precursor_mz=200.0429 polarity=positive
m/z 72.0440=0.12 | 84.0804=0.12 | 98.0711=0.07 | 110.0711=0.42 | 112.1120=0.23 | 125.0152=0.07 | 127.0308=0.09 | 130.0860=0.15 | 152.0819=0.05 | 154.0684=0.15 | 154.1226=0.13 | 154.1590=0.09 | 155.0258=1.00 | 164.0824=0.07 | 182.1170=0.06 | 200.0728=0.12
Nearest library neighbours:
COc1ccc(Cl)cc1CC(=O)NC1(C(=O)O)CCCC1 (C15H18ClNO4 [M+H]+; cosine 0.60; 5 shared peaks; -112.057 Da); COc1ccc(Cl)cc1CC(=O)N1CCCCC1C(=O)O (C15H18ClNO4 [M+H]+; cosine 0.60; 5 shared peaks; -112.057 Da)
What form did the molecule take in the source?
[M+Na]+
Neutral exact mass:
177.0538
Possible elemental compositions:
C8H7N3O2 (-0.8 ppm)
Write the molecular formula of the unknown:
C8H7N3O2
Unsaturation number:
7
Which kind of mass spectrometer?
Orbitrap ID-X
Energy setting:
NCE 30%
